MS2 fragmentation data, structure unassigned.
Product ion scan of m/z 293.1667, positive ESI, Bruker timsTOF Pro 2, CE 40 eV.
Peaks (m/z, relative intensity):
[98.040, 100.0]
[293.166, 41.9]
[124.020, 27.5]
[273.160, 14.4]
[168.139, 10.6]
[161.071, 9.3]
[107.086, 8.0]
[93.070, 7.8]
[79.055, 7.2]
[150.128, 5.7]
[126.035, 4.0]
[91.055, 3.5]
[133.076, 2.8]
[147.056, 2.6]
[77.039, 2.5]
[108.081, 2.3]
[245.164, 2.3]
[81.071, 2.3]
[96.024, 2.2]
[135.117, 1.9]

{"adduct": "[M+H]+", "formula": "C16H21FN2O2", "smiles": "O=C(c1ccncc1F)N1CCC2(CCC(O)CC2)CC1"}
